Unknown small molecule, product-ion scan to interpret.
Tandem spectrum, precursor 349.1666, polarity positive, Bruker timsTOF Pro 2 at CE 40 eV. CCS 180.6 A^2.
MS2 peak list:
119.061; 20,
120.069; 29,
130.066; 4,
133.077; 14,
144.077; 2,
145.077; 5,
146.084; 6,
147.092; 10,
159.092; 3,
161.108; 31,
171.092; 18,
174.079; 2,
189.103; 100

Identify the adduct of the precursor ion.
[M+H]+
Assigned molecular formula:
C20H20N4O2
Notes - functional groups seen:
lactam; aniline nitrogen; benzene ring
Translate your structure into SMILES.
Cc1cccc(-c2noc(CNc3ccccc3N3CCCC3=O)n2)c1
